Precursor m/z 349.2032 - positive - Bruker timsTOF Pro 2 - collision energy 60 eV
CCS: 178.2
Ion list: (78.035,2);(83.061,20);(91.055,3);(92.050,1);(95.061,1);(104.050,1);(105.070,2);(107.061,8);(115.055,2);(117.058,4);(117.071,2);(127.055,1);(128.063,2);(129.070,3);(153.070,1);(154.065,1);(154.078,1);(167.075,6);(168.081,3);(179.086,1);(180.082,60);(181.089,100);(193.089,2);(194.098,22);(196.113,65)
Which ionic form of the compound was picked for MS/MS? [M+H]+
Identify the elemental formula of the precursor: C21H25N4O+
Which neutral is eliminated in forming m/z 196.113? C7H11N3O
Assigned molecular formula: C21H24N4O
Molecular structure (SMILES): Cc1ccc(CC(NC(=O)CCn2cc(C)cn2)c2ccccn2)cc1
